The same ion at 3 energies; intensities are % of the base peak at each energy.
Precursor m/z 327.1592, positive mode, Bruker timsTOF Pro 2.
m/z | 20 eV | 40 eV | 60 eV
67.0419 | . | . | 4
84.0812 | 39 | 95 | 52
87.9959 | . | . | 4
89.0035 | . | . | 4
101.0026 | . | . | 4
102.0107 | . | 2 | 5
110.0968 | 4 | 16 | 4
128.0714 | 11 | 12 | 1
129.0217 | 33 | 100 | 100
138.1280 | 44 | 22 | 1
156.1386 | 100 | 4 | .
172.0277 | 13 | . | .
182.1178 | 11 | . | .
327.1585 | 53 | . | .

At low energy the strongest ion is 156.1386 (C9H18NO+), but at high energy 129.0217 (C5H6ClN2+) outgrows it.
Which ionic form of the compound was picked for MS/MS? [M+H]+. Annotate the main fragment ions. 182.1178 C10H16NO2+; 172.0277 C6H7ClN3O+; 156.1386 C9H18NO+; 138.1280 C9H16N+; 129.0217 C5H6ClN2+; 128.0714 C6H10NO2+; 110.0968 C7H12N+; 84.0812 C5H10N+. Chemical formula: C15H23ClN4O2. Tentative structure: C1CN(C(=O)NCc2nn(C)cc2Cl)CCC1OC1CCC1.
